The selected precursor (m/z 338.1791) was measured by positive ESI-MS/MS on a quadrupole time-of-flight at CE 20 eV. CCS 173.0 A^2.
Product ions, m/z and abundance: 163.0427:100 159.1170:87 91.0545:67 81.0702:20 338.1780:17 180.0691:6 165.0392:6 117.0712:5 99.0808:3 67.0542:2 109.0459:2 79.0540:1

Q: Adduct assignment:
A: [M+H]+
Q: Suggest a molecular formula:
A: C18H27NO3S
Q: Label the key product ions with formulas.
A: 180.0691 C6H14NO3S+; 163.0427 C6H11O3S+; 159.1170 C12H15+; 117.0712 C9H9+; 99.0808 C6H11O+; 91.0545 C7H7+; 81.0702 C6H9+
Q: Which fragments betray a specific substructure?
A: 91.0545 = benzyl/tropylium
Q: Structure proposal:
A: C1CC(CS(=O)(=O)NC2CCCC2Cc2ccccc2)CCO1
